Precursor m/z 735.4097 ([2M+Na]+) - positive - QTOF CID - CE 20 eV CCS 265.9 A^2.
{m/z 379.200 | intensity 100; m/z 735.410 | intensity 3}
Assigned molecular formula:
C21H28N2O3
Exercise: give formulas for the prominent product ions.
379.200 C21H28N2NaO3+
